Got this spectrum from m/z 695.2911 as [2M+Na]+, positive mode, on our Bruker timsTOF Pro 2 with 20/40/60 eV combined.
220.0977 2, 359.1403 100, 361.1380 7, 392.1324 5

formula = C17H24N2O3S
fragments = 359.1403 C17H24N2NaO3S+
name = 4-[1-(2,5-dimethylthiophene-3-carbonyl)piperidine-3-carbonyl]morpholine
smiles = Cc1cc(C(=O)N2CCCC(C(=O)N3CCOCC3)C2)c(C)s1
